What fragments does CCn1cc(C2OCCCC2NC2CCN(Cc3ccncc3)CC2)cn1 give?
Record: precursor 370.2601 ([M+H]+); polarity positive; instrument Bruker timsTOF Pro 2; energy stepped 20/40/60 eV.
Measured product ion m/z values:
m/z          rel_int      label
81.046       3            C4H5N2+
92.050       25           C6H6N+
106.066      4            C7H8N+
109.077      14           C6H9N2+
119.062      2            C7H7N2+
121.076      6            C7H9N2+
123.092      3            C7H11N2+
147.094      27           C9H11N2+
151.087      7            C8H11N2O+
173.108      20           C11H13N2+
175.124      68           C11H15N2+
179.119      100          C10H15N2O+
181.134      2            C10H17N2O+
192.150      29           C11H18N3+
236.176      3            C13H22N3O+
370.261      38           C21H32N5O+
